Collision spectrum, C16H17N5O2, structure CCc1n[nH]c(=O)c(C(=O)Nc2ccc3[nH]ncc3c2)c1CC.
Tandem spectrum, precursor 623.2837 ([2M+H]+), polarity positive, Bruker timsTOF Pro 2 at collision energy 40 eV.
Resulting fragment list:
m=134.071 h=18 C7H8N3+; m=135.067 h=8; m=179.082 h=59 C9H11N2O2+; m=294.135 h=57 C16H16N5O+; m=312.146 h=100 C16H18N5O2+
Collision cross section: 256.0
